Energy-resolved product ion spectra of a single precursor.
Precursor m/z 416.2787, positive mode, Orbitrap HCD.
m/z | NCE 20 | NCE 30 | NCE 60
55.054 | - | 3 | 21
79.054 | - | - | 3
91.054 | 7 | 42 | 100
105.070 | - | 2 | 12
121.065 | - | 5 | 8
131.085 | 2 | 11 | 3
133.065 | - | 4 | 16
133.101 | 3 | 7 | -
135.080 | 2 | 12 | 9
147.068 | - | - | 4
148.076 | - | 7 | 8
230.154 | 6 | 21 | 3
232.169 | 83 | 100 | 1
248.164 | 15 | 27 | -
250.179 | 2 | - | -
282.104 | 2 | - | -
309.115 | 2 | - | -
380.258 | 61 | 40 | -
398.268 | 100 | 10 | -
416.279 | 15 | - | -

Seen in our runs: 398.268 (C25H36NO3+) tops the low-energy scan, 91.054 (C7H7+) tops the high-energy scan.
Adduct: [M+H]+
Fragments: 398.268 C25H36NO3+, 380.258 C25H34NO2+, 248.164 C15H22NO2+, 232.169 C15H22NO+, 230.154 C15H20NO+, 135.080 C9H11O+, 133.065 C9H9O+, 131.085 C10H11+
Formula: C25H37NO4
Name: salmeterol
Smiles: OCc1cc(C(O)CNCCCCCCOCCCCc2ccccc2)ccc1O
